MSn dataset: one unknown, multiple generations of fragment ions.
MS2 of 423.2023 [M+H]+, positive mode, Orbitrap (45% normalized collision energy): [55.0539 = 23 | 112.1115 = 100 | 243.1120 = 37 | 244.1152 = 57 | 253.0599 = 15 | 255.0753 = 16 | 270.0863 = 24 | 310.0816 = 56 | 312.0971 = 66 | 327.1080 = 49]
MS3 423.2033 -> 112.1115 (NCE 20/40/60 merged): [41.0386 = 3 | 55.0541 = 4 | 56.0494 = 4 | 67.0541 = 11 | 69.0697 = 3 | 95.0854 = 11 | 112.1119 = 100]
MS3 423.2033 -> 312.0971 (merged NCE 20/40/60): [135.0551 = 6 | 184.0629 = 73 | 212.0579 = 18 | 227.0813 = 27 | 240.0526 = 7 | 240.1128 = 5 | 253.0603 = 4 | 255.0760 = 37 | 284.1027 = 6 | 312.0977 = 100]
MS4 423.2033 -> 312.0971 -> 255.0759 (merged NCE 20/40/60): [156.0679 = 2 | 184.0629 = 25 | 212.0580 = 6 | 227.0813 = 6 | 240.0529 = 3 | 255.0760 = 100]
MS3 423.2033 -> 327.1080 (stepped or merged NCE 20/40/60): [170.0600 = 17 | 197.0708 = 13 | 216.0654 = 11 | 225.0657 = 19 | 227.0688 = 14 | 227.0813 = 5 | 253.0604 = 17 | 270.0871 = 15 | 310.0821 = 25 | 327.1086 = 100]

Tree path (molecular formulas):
C23H27N4O4+ -(C16H13N3O4)-> C7H14N+
C23H27N4O4+ -(C7H13N)-> C16H14N3O4+ -(C2H3NO)-> C14H11N2O3+
C23H27N4O4+ -(C7H12)-> C16H15N4O4+
1. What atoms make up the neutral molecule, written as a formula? C23H26N4O4
2. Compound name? N-CYCLOHEPTYL-1-(4-METHOXYPHENYL)-3-METHYL-2,4-DIOXO-1H,2H,3H,4H-PYRIDO[2,3-D]PYRIMIDINE-6-CARBOXAMIDE
3. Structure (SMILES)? c12ncc(C(=O)NC3CCCCCC3)cc1c(=O)n(C)c(=O)n2-c1ccc(OC)cc1
